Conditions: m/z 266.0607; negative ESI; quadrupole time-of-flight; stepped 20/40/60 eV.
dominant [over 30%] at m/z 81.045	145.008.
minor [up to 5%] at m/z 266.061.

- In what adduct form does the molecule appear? [M-H]-
- Which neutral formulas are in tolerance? C11H13N3O3S (+0.8 ppm), C6H14ClN7OS (+4.0 ppm), C6H13F4N3O2S (+5.7 ppm), C10H16Cl2FN3 (-9.6 ppm); 29 CHNOPSFCl formulas within 10 ppm
- Which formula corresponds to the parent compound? C11H13N3O3S
- Determine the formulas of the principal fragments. 145.008 C4H5N2O2S-; 81.045 C4H5N2-
- Structure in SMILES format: Cc1cccc(NS(=O)(=O)c2cnn(C)c2)c1O
